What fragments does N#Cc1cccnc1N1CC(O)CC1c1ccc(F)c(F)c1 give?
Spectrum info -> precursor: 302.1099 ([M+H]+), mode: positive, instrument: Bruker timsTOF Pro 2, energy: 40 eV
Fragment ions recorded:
{"productMz": [103.0305,107.0613,120.0570,127.0361,130.0533,132.0564,133.0639,134.0723,140.0325,144.0564,145.0461,156.0561,157.0640,162.0670,164.0441,165.0517,170.0721,267.0735,282.0849,284.1002],
 "I": [0.502,0.827,0.693,0.158,0.396,0.331,0.285,0.867,0.127,0.331,0.790,0.208,0.746,0.606,0.652,1.000,0.234,0.303,0.183,0.210],
 "assignment": ["","","","C7H5F2+","","","C9H9O+","","C7H4F2N+","","","C9H6N3+","","C8H8N3O+","C10H6F2+","C10H7F2+","","C16H9F2N2+","","C16H12F2N3+"]}
